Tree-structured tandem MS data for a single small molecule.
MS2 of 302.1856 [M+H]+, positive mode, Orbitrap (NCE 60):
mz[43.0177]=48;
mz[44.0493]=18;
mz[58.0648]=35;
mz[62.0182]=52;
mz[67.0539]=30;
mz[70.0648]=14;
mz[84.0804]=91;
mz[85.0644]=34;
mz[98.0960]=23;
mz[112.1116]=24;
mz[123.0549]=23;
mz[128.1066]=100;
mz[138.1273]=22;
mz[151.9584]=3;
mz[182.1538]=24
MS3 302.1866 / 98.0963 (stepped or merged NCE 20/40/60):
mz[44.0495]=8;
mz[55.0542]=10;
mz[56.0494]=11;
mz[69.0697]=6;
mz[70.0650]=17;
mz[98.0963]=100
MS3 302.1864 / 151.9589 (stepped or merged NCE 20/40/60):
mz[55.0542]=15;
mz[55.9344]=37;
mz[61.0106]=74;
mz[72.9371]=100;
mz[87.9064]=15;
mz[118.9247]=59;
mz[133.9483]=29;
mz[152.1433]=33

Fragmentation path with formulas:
C17H24N3O2+, minus C11H12N2O2 gives C6H12N+
Neutral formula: C17H23N3O2
Write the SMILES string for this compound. N#Cc1ccnc(OCC2CCCN(CC3CCCO3)C2)c1
Compound: 2-({1-[(oxolan-2-yl)methyl]piperidin-3-yl}methoxy)pyridine-4-carbonitrile
